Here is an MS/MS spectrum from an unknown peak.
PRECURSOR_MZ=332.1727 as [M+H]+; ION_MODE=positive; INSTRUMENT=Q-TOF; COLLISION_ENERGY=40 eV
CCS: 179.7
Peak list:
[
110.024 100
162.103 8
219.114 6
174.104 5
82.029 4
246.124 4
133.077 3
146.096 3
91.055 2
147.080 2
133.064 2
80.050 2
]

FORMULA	C16H21N5O3
SMILES	COCc1n[nH]c(C2CN(C(=O)c3coc(C)n3)CC2C2CC2)n1
